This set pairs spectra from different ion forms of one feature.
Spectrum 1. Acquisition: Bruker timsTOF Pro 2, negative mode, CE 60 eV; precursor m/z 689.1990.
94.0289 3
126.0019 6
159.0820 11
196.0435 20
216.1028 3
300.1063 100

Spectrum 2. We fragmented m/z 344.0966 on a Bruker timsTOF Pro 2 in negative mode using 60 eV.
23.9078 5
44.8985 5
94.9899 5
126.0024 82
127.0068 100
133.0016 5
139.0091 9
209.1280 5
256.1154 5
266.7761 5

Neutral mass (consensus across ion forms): 345.1031 from 689.1990 as [2M-H]-; 345.1039 from 344.0966 as [M-H]-
From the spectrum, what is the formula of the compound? C18H19NO4S. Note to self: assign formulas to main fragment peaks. from the [2M-H]- precursor, 300.1063 C17H18NO2S-, 216.1028 C13H14NO2-, 196.0435 C9H10NO2S-, 159.0820 C11H11O-, 126.0019 C5H4NOS-. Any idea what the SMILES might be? c1sc(C(=O)NCC2(CO)CCC2c2ccccc2)cc1C(=O)O.
